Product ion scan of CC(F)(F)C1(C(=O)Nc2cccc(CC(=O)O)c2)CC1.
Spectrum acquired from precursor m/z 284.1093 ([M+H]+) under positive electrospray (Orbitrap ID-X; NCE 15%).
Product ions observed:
156.1016 (3), 198.0910 (14, C13H12NO+), 216.1018 (8, C13H14NO2+), 218.0974 (78, C13H13FNO+), 224.1261 (3), 236.1082 (12, C13H15FNO2+), 238.1037 (100, C13H14F2NO+), 244.0967 (67, C14H14NO3+), 246.0924 (3, C14H13FNO2+), 256.1141 (10, C13H16F2NO2+), 264.1030 (70, C14H15FNO3+), 284.1093 (31, C14H16F2NO3+)
